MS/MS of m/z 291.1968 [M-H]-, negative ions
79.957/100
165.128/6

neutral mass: 292.2038
candidate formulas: C18H28O3 (+0.8 ppm), C16H30F2S (+1.5 ppm), C11H28N6OS (-1.6 ppm), C12H29N4O2P (+4.3 ppm); 6 CHNOPSFCl formulas within 5 ppm
formula: C18H28O3
precursor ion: C18H27O3-
instrument: Orbitrap ID-X
collision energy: NCE 60
